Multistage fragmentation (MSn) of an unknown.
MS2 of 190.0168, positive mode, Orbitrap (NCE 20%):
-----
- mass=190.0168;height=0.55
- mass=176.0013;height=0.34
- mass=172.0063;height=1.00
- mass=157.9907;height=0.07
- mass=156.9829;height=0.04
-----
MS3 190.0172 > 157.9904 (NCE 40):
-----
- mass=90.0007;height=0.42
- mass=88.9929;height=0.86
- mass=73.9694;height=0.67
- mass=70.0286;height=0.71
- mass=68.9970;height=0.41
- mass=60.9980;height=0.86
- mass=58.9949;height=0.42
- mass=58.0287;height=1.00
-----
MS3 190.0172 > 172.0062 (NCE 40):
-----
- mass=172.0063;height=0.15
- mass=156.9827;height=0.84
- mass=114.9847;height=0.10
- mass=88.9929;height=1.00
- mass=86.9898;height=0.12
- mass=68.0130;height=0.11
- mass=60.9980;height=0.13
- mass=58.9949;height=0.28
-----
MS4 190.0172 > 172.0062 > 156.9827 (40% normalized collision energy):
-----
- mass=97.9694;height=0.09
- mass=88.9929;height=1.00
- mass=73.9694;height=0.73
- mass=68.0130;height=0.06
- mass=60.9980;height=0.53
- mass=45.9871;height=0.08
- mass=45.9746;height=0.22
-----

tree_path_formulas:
C6H8NO4S+ -(CH4O)-> C5H4NO3S+
C6H8NO4S+ -(H2O)-> C6H6NO3S+ -(CH3)-> C5H3NO3S+
{"adduct": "[M+H]+", "formula": "C6H7NO4S", "smiles": "COc1nsc(OC)c1C(=O)O"}
